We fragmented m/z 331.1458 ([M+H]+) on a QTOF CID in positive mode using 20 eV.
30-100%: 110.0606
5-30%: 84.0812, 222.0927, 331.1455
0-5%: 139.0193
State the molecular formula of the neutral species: C18H19FN2O3. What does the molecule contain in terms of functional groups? amide, phenol, benzene ring, pyridine, piperidine, aryl fluoride. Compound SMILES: Cc1cnccc1OC1CCN(C(=O)c2cccc(F)c2O)CC1.
